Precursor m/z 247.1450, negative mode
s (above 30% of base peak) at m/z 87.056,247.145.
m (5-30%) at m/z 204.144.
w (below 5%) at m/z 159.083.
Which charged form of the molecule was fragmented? [M-H]-. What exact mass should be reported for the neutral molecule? 248.1525. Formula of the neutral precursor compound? C14H20N2O2. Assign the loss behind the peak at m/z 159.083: C3H8N2O. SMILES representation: C(N)(=O)C(C)NC(=O)CCc1ccc(C)cc1C. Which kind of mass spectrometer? Bruker timsTOF Pro 2. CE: 20/40/60 eV combined. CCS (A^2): 166.1.
